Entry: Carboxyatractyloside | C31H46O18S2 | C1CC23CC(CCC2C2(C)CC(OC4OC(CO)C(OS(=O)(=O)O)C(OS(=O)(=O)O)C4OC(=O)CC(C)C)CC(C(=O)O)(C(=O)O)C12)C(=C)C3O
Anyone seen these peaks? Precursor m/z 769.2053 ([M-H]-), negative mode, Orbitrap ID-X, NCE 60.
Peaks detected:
strong (>30%): 96.9598
medium (5-30%): 79.9570 101.0605 241.0019 301.1804 525.1805 627.2493
weak (<5%): 59.0134 71.0135 80.9648 113.0241 152.9861 180.9810 222.9914 325.0588 343.0704
